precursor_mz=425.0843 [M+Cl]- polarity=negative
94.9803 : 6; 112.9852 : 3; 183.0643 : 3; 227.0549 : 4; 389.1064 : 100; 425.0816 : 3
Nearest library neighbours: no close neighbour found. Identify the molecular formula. C16H22O11. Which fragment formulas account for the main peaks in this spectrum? 389.1064 C16H21O11-; 227.0549 C10H11O6-. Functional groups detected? carboxylic acid; lactone; alcohol; glycoside. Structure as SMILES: CC1OC(=O)CC2C(C(=O)O)=COC(OC3OC(CO)C(O)C(O)C3O)C12. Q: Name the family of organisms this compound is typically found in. Oleaceae. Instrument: Orbitrap ID-X. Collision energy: 15% (normalized).
